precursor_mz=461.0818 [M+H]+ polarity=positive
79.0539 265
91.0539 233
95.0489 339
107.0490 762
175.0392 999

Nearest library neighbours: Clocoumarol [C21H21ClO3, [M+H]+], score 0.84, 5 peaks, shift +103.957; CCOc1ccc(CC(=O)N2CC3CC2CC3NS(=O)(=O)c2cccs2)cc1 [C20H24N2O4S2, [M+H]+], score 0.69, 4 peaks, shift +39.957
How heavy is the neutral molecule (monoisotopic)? 460.0745
Formulas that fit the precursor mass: C21H14F6O5 (0.0 ppm), C15H17ClN6O9 (-0.1 ppm), C14H12ClF3N10O3 (+2.3 ppm), C24H17ClN4O2S (-3.4 ppm), C19H20ClF2N2O5P (-4.6 ppm); 214 CHNOPSFCl formulas within 5 ppm
Which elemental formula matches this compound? C21H14F6O5
What's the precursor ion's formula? C21H15F6O5+
Which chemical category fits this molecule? Coumarins and derivatives / Hydroxycoumarins
Which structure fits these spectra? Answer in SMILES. CC(OC(=O)c1ccc(Cc2c(O)c3ccccc3oc2=O)cc1)(C(F)(F)F)C(F)(F)F
State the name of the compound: Tecarfarin
MS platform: Orbitrap ID-X
Energy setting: NCE 60%
